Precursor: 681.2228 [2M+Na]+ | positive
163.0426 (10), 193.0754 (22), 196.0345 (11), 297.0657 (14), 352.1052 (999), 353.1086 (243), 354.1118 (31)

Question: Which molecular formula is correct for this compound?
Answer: C20H15N3O2
Question: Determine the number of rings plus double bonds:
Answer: 15
Question: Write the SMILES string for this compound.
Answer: C#CCNC(=O)c1ccccc1NC(=O)c1cccc2cccnc12
Question: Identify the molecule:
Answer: N-{2-[(prop-2-yn-1-yl)carbamoyl]phenyl}quinoline-8-carboxamide
Question: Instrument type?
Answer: Bruker timsTOF Pro 2
Question: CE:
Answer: 60 eV
Question: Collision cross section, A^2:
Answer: 259.2
